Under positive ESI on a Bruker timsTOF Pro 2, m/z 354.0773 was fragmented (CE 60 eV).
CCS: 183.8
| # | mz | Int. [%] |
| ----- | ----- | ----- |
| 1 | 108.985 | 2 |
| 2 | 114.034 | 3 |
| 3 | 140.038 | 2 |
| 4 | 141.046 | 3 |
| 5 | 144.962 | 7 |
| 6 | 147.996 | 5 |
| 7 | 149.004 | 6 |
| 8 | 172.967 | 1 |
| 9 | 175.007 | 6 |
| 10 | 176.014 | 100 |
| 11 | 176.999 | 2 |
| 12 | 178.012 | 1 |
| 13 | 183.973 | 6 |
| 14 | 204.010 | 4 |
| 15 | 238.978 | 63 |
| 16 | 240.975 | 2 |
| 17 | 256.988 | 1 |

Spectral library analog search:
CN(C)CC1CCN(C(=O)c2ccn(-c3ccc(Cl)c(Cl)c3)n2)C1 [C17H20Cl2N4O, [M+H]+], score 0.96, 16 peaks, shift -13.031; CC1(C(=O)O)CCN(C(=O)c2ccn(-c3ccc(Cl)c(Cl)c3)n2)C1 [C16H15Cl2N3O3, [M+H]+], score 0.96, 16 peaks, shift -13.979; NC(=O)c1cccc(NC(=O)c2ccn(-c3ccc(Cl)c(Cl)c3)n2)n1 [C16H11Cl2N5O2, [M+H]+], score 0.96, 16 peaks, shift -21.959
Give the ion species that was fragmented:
[M+H]+
Formulas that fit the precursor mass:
C15H8F5N5 (+0.1 ppm), C16H17Cl2N3O2 (+0.7 ppm), C9H10F3N7O5 (+1.3 ppm), C9H19ClF2N3O5P (-5.3 ppm), C11H14ClF6N3O (-8.3 ppm); 118 CHNOPSFCl formulas within 10 ppm
Give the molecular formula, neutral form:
C16H17Cl2N3O2
Proposed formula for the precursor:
C16H18Cl2N3O2+
Degree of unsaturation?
9
Propose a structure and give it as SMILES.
CC1(NC(=O)c2ccn(-c3ccc(Cl)c(Cl)c3)n2)CCOCC1
Identified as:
1-(3,4-dichlorophenyl)-N-(4-methyloxan-4-yl)-1H-pyrazole-3-carboxamide
